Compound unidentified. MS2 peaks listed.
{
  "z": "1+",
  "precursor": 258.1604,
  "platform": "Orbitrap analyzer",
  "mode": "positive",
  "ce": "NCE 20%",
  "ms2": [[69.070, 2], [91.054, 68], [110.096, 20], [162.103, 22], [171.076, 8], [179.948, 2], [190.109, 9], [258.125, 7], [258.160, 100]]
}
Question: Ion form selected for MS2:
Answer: [M+H]+
Question: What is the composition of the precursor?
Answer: C15H20N3O+
Question: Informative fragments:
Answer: 91.054 = benzyl/tropylium
Question: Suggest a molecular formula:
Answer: C15H19N3O
Question: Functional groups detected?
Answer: aniline nitrogen; benzene ring
Question: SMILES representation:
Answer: c1ccc(CNc2nnc(CC3CCCC3)o2)cc1
